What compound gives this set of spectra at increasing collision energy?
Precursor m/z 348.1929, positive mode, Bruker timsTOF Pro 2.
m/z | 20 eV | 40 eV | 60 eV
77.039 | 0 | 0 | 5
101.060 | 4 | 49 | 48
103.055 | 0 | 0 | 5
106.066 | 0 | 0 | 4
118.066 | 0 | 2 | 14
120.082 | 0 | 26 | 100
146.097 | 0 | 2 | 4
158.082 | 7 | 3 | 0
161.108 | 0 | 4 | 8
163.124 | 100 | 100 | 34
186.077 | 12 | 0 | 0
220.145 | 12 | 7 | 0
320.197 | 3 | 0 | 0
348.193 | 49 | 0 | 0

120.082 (C8H10N+) becomes the base peak at high energy, while 163.124 (C10H15N2+) holds that role at low energy.
- What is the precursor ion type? [M+H]+
- Dominant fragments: 220.145 C12H18N3O+, 186.077 C8H12NO4+, 163.124 C10H15N2+, 120.082 C8H10N+, 118.066 C8H8N+, 101.060 C5H9O2+
- So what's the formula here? C18H25N3O4
- Can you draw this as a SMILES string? CC1OCCOC1C(=O)NCC(=O)N1CCN(c2ccccc2)CC1
